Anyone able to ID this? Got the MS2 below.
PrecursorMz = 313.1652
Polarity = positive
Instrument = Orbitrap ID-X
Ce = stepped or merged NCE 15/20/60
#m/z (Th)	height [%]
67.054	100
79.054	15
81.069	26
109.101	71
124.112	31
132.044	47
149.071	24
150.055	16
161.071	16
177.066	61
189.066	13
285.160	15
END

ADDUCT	[M+H]+
FORMULA	C17H20N4O2
SMILES	O=C(Cn1nnc2ccccc2c1=O)NCCC1=CCCCC1
